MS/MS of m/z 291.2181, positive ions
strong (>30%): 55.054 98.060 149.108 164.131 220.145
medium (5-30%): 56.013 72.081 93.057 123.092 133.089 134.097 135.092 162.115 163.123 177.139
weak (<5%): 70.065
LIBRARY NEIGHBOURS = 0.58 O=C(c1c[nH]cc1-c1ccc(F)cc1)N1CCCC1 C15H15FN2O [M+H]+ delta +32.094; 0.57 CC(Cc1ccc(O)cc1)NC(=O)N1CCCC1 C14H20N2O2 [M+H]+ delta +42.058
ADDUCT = [M+H]+
CANDIDATE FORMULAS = C16H26N4O (+0.6 ppm), C16H34S2 (+2.2 ppm), C13H27FN4O2 (-3.4 ppm)
FORMULA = C16H26N4O
RDBE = 6
GROUPS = urea, pyridine, pyrrolidine
SMILES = CN(C)c1ccc(C(C)(C)CNC(=O)N2CCCC2)cn1
INSTRUMENT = Orbitrap ID-X
COLLISION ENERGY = NCE 60
